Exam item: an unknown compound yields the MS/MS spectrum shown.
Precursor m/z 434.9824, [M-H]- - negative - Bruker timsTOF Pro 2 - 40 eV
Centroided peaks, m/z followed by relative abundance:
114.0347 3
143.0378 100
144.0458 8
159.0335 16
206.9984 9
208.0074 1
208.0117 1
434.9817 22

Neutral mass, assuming [M-H]-: 434.9824 + 1.0073 = 435.9897 Da.
The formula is C18H14BrFN2O3S (+1.0 ppm, RDBE 12).
Consistent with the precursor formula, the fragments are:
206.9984 C9H5NO3S-, loss of C9H8BrFN
144.0458 C9H6NO-, loss of C9H7BrFNO2S
143.0378 C9H5NO-, loss of C9H8BrFNO2S
114.0347 C8H4N-, loss of C10H9BrFNO3S
Possible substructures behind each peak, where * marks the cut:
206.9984 *S(=O)(=O)c1ccc2[nH]c(=O)ccc2c1
144.0458 *c1ccc2[nH]c(=O)ccc2c1
143.0378 *c1ccc2[nH]c(=O)ccc2c1
Conclusion: 6-[(5-bromo-8-fluoro-1,2,3,4-tetrahydroisoquinolin-2-yl)sulfonyl]-1,2-dihydroquinolin-2-one, C18H14BrFN2O3S, O=c1ccc2cc(S(=O)(=O)N3CCc4c(Br)ccc(F)c4C3)ccc2[nH]1.
